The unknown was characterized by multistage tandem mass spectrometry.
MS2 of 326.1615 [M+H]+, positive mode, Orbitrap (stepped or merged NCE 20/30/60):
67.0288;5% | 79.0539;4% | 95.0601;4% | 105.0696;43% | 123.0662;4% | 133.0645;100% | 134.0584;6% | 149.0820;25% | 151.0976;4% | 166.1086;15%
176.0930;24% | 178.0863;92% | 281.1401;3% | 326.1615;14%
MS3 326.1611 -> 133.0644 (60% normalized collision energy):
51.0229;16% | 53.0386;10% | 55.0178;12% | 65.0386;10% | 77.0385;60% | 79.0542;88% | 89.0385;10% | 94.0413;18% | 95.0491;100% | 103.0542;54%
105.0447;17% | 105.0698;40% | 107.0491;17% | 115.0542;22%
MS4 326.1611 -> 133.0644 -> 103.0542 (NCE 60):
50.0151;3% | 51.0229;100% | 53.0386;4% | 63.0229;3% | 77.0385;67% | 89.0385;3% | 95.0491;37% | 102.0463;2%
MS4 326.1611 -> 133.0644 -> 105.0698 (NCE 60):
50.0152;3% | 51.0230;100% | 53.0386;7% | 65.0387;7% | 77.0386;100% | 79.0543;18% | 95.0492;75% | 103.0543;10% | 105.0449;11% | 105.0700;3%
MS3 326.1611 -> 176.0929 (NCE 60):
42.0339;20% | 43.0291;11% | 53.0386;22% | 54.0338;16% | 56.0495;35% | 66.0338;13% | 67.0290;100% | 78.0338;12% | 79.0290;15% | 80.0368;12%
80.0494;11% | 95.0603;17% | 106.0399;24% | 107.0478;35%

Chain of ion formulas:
C17H20N5O2+ -(C8H11N5O)-> C9H9O+ -(CH2O)-> C8H7+
C17H20N5O2+ -(C8H11N5O)-> C9H9O+ -(CO)-> C8H9+
C17H20N5O2+ -(C9H10O2)-> C8H10N5+
What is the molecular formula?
C17H19N5O2
SMILES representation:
CCc1nn(C)c2n[nH]c(NC(=O)C3CCc4cccc(O)c43)c12
